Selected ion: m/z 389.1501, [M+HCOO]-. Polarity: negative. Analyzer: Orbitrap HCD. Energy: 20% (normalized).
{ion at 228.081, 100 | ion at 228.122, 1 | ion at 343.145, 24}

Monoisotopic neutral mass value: 344.1518
Candidate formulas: C14H24N4O4S (+0.2 ppm), C17H21ClN6 (+0.8 ppm), C16H26Cl2N4 (-4.5 ppm), C12H29N2O5PS (-4.6 ppm); 30 CHNOPSFCl formulas within 5 ppm
Formula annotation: C14H24N4O4S
Assign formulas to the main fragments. 343.145 C14H23N4O4S-; 228.081 C9H14N3O2S-
Rings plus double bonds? 5
SMILES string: CCC(CO)NC(=O)Nc1ccc(S(=O)(=O)NC(C)(C)C)cn1
Name: 1-[5-(tert-butylsulfamoyl)pyridin-2-yl]-3-[(2R)-1-hydroxybutan-2-yl]urea
